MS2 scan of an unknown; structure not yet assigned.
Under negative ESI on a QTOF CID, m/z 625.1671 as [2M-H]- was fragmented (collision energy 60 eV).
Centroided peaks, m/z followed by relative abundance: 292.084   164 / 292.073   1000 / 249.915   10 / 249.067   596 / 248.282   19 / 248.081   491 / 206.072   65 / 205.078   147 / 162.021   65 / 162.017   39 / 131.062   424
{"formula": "C16H12FN3O3", "rdbe": "12", "groups": "carboxylic acid, amide, benzene ring, pyrazole, aryl fluoride", "smiles": "O=C(Cc1n[nH]c2ccccc12)Nc1cc(C(=O)O)ccc1F"}
